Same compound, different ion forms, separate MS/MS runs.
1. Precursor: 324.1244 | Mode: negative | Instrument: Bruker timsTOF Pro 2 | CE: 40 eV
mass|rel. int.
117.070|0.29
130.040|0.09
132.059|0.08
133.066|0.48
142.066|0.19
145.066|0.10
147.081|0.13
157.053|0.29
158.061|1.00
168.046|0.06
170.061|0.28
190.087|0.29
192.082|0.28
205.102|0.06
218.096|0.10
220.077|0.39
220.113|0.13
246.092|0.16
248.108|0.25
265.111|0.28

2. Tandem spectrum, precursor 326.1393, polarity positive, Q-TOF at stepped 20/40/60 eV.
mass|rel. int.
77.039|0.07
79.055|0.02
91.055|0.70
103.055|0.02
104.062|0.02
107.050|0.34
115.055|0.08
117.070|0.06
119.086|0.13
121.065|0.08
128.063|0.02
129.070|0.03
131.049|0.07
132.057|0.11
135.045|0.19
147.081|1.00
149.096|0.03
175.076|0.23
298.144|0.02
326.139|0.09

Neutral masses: 325.1317 from 324.1244 as [M-H]-, 325.1320 from 326.1393 as [M+H]+.
1. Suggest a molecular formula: C19H19NO4
2. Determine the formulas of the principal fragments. from the [M+H]+ precursor, 175.076 C11H11O2+; 147.081 C10H11O+; 135.045 C8H7O2+; 107.050 C7H7O+; 91.055 C7H7+
3. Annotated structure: COc1ccccc1C1(C(=O)NCc2ccc(C(=O)O)cc2)CC1
